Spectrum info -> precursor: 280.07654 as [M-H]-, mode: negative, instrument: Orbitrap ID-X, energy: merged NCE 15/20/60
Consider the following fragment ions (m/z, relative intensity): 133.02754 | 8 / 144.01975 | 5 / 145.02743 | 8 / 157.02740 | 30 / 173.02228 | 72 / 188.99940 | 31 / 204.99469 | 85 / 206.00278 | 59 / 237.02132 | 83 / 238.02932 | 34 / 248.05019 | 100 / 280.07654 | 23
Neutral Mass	281.0834
Precursor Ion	C12H14N3O3S-
Fragments	237.02132 C9H7N3O3S-, 206.00278 C8H4N3O2S-, 204.99469 C8H3N3O2S-, 188.99940 C8H3N3OS-, 173.02228 C8H3N3O2-
Formula	C12H15N3O3S
Rdbe	7
Class	Benzimidazoles
Groups	methoxy, carbamate, benzene ring, imidazole
Smiles	CCC[S+]([O-])c1ccc2nc(NC(=O)OC)[nH]c2c1
Name	Ricobendazole
